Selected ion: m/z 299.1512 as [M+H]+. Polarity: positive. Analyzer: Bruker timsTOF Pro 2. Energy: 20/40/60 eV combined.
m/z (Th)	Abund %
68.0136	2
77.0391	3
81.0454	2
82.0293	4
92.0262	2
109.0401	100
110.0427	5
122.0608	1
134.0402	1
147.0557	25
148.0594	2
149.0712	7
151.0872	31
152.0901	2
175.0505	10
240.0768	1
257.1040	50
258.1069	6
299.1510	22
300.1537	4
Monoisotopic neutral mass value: 298.1430
Give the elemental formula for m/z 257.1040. C13H13N4O2+
Give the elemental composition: C16H18N4O2
Structure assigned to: 3-(4-methoxyphenyl)-5-[5-methyl-1-(propan-2-yl)-1H-pyrazol-4-yl]-1,2,4-oxadiazole
SMILES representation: COc1ccc(-c2noc(-c3cnn(C(C)C)c3C)n2)cc1
